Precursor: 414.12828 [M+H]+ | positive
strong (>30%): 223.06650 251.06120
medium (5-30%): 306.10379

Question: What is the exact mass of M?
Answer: 413.1209
Question: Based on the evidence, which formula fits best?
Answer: C21H20FN3O3S
Question: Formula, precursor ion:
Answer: C21H21FN3O3S+
Question: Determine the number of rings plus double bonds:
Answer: 13
Question: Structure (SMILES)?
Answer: COC(=O)C(CCSC)NC(=O)c1cc(-c2ccccn2)nc2cc(F)ccc12
Question: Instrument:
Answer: Orbitrap ID-X
Question: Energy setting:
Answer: NCE 45
